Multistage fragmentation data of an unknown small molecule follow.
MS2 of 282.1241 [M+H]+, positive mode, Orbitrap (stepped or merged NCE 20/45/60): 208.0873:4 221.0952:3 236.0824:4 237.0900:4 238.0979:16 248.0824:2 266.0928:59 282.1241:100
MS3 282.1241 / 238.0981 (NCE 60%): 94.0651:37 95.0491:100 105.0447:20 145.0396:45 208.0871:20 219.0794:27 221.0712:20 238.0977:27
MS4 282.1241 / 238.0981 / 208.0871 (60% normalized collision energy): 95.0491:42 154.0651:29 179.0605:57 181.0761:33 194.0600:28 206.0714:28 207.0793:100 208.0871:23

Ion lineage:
C16H16N3O2+, minus C2H4O gives C14H12N3O+, minus CH2O gives C13H10N3+
1. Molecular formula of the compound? C16H15N3O2
2. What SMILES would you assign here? COc1cc2ncnc(Nc3ccccc3)c2cc1OC
